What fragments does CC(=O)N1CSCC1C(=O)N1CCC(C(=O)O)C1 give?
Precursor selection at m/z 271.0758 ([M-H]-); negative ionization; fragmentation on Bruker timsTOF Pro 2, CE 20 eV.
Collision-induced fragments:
112.077 2
114.056 69
139.088 7
156.049 15
181.098 16
185.075 11
225.089 100
227.086 3
271.075 16
CCS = 161.6
